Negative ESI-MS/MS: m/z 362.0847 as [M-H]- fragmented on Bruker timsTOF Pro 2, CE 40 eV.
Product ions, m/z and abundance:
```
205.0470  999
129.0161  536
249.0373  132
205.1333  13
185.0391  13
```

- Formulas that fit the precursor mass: C15H18N5O2PS (+0.3 ppm), C18H15F2NO5 (+0.4 ppm), C16H24Cl2NO2P (-0.5 ppm), C13H24ClF2NO2S2 (+4.1 ppm); 108 CHNOPSFCl formulas within 10 ppm
- Assigned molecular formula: C18H15F2NO5
- Which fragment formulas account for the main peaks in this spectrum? 205.0470 C12H7F2O-; 129.0161 C6H3F2O-
- Structural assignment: C1OCCN(C(=O)c2ccc(Oc3ccc(F)c(F)c3)cc2)C1C(=O)O
